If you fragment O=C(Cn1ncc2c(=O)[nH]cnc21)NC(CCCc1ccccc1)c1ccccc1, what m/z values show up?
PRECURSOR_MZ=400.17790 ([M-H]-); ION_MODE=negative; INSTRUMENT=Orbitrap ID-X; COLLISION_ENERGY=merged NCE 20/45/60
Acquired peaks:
over 30%: [147.03100	174.01815	400.17803]
5 to 30%: [120.02008	132.02012	135.03094	149.04665	175.02589]
